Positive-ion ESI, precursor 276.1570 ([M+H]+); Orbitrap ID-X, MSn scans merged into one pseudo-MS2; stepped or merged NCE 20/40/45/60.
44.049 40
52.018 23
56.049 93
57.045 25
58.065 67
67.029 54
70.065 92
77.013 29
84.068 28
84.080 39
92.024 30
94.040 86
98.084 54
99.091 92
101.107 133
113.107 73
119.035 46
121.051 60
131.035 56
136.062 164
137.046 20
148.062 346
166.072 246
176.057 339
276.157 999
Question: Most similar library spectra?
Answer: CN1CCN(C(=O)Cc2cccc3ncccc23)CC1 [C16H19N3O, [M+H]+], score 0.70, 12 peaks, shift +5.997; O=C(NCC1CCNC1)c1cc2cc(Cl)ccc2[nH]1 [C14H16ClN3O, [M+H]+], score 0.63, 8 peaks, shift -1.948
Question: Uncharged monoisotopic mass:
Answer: 275.1495
Question: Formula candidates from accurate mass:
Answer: C12H17N7O (+1.0 ppm), C12H25N3S2 (+2.7 ppm), C9H18FN7O2 (-3.2 ppm), C11H21F4NO2 (-4.1 ppm), C17H19F2N (+4.2 ppm); 6 CHNOPSFCl formulas within 5 ppm
Question: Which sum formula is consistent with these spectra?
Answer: C12H17N7O
Question: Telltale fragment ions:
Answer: 136.062 = protonated adenine
Question: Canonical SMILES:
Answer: CC1CNCCN1C(=O)Cn1cnc2c(N)ncnc21
